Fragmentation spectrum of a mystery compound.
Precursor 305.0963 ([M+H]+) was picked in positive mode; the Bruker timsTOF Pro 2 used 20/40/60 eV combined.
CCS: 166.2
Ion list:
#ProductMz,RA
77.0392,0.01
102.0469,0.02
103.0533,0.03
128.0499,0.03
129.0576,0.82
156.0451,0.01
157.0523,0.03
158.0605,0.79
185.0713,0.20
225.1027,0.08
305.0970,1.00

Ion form [M+H]+; neutral M computed as 305.0963 - 1.0073 = 304.0890.
Formula: C15H16N2O3S, +2.8 ppm, RDBE 9 (one of 59 candidates at 10 ppm).
Consistent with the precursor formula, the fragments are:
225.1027 C14H13N2O+, loss of CH4O2S
185.0713 C11H9N2O+, loss of C4H8O2S
158.0605 C10H8NO+, loss of C5H9NO2S
129.0576 C9H7N+, loss of C6H10NO3S
Which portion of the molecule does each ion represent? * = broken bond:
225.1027 *C1CCN(C(=O)c2cccc3ncccc23)C1
158.0605 *C(=O)c1cccc2ncccc12
129.0576 *c1cccc2ncccc12
Everything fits 5-(3-methanesulfonylpyrrolidine-1-carbonyl)quinoline, C15H16N2O3S, SMILES c1ccc2ncccc2c1C(=O)N1CCC(S(C)(=O)=O)C1.
